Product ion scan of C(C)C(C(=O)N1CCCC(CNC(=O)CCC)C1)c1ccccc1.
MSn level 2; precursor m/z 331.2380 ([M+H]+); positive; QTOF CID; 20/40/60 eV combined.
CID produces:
m_z: [84.0816, 91.0548, 96.0815, 98.0972, 115.1239, 119.0865, 167.1557, 185.1657, 244.1703, 261.1968, 331.2385]
int: [26, 910, 56, 327, 132, 224, 191, 999, 132, 307, 679]
assignment: ["C5H10N+", "C7H7+", "C6H10N+", "C6H12N+", "C6H15N2+", "C9H11+", "C10H19N2+", "C10H21N2O+", "C16H22NO+", "C16H25N2O+", "C20H31N2O2+"]
